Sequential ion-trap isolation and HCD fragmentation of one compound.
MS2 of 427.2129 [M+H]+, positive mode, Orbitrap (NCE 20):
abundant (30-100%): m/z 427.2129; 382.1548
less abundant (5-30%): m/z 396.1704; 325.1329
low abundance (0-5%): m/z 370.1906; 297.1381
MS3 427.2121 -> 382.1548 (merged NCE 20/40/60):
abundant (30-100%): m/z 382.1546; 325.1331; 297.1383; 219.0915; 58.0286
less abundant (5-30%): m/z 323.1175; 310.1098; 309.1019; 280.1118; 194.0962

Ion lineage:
C26H27N4O2+ -(C2H7N)-> C24H20N3O2+
Write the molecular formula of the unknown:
C26H26N4O2
Output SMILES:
CNC(=O)c1ccc2c(C(=Nc3cccc(CN(C)C)c3)c3ccccc3)c(O)[nH]c2c1
Title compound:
MEK inhibitor
